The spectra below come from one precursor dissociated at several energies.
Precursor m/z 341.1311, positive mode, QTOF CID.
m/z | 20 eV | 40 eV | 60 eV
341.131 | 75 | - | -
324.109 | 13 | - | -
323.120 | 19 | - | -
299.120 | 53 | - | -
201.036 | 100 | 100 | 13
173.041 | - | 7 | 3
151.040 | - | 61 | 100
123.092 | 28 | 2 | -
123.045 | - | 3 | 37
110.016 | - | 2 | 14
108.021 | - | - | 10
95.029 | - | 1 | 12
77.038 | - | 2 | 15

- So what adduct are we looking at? [M+H]+
- What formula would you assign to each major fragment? 323.120 C16H17F2N2O3+, 299.120 C14H17F2N2O3+, 201.036 C9H7F2O3+, 123.092 C7H11N2+, 123.045 C7H7O2+, 77.038 C6H5+
- Assigned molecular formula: C16H18F2N2O4
- What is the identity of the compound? 9-[4-(difluoromethoxy)-3-methoxybenzoyl]-3,9-diazabicyclo[4.2.1]nonan-4-one
- Structure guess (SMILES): O(c1ccc(C(=O)N2C3CCC2CC(=O)NC3)cc1OC)C(F)F
